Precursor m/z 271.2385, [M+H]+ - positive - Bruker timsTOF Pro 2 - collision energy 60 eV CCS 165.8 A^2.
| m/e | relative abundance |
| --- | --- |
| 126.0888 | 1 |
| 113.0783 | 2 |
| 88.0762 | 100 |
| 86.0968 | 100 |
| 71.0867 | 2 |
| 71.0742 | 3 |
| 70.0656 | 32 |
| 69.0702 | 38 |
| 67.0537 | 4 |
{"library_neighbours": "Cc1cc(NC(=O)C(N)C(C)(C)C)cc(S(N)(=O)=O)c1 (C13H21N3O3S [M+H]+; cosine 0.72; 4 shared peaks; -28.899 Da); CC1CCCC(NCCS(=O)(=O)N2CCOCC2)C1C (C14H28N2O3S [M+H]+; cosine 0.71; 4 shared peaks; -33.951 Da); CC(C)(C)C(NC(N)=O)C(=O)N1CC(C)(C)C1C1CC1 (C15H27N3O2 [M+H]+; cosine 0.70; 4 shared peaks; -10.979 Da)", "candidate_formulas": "C15H30N2O2 (+1.8 ppm)", "formula": "C15H30N2O2", "smiles": "CCC(C)(CNC(=O)CC(C)(C)C)N1CCOCC1"}
